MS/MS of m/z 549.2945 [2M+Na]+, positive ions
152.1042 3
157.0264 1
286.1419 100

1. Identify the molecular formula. C15H21NO3
2. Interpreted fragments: 286.1419 C15H21NNaO3+; 152.1042 C7H15NNaO+
3. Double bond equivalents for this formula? 6
4. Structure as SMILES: O=C(Cc1ccccc1O)NCC1CCCCC1O
5. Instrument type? Bruker timsTOF Pro 2
6. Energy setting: 40 eV
7. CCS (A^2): 229.7
